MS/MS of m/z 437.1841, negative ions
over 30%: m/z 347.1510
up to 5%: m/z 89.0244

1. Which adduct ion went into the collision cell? [M+CH3COO]-
2. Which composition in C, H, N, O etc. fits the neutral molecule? C21H22N4O3
3. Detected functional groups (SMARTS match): amide; benzene ring
4. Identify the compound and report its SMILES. CCOc1ccc2c(c1)C(NC(=O)c1cn(-c3cccc(C)c3)nn1)CCO2
5. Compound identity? N-(6-ethoxy-3,4-dihydro-2H-1-benzopyran-4-yl)-1-(3-methylphenyl)-1H-1,2,3-triazole-4-carboxamide
6. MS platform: Bruker timsTOF Pro 2
7. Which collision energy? 20 eV
8. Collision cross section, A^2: 210.7
